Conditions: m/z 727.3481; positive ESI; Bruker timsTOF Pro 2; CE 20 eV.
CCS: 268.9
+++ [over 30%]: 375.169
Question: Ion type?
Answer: [2M+Na]+
Question: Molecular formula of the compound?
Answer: C21H24N2O3
Question: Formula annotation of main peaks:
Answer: 375.169 C21H24N2NaO3+
